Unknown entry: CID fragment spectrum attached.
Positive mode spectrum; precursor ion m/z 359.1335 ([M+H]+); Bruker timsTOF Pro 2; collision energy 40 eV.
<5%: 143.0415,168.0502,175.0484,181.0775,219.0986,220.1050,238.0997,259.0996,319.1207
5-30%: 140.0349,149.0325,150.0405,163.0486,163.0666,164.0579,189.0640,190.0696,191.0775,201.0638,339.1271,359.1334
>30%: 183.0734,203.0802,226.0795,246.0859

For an [M+H]+ ion, the uncharged species has mass 359.1335 - 1.0073 = 358.1262 Da.
formula_candidates=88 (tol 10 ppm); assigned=C15H17F3N4O3; error=+2.6 ppm; rdbe=8
With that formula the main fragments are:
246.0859 C10H11F3N3O+, loss of C5H7NO2
203.0802 C9H10F3N2+, loss of C6H8N2O3
189.0640 C8H8F3N2+, loss of C7H10N2O3
183.0734 C9H9F2N2+, loss of C6H9FN2O3
163.0666 C9H8FN2+, loss of C6H10F2N2O3
150.0405 C5H5F3N2+, loss of C10H13N2O3
140.0349 C6H6NO3+, loss of C9H12F3N3
Substructures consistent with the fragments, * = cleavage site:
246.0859 *C(=O)NCC1CCc2nc(C(F)(F)F)cn2C1
203.0802 *CC1CCc2nc(C(F)(F)F)cn2C1
189.0640 *C1CCc2nc(C(F)(F)F)cn2C1
140.0349 *C(=O)c1cc(COC)on1
Result: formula C15H17F3N4O3, SMILES c1(COC)cc(C(=O)NCC2CCc3nc(C(F)(F)F)cn3C2)no1
